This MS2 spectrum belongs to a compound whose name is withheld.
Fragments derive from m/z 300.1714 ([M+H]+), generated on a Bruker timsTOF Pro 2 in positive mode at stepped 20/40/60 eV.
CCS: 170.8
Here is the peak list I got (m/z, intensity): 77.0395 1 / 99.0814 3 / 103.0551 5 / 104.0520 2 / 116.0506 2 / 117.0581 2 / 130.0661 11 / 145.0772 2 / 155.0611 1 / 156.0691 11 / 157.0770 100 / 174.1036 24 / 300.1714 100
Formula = C17H21N3O2
Smiles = CC1OCCCC1C(=O)NCc1nccn1-c1ccccc1
